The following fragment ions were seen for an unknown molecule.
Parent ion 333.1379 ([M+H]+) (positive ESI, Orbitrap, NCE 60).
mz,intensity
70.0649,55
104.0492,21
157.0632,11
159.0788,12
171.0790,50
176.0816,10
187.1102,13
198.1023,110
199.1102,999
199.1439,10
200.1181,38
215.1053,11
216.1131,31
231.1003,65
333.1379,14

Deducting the [M+H]+ adduct from the precursor gives 333.1379 - 1.0073 = 332.1306 Da.
Q: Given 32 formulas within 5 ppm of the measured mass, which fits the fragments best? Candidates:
C16H20N4O2S -0.2 ppm, 100%
C16H17F5N2 -1.7 ppm, 95%
C11H20F4N4OS +3.7 ppm, 97%
C11H15F3N8O -4.4 ppm, 95%
C9H17FN10OS +4.4 ppm, 99%
Going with C16H20N4O2S here - most fragments fit it, -0.2 ppm off, RDBE 9.
How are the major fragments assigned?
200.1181 C12H14N3+, loss of C4H7NO2S
199.1102 C12H13N3+, loss of C4H8NO2S
198.1023 C12H12N3+, loss of C4H9NO2S
171.0790 C10H9N3+, loss of C6H12NO2S
70.0649 C4H8N+, loss of C12H13N3O2S; pyrrolinium (proline/pyrrolidine immonium)
Structure: O=S(=O)(c1cccc(-c2nnc3n2CCCC3)c1)N1CCCC1 (C16H20N4O2S).
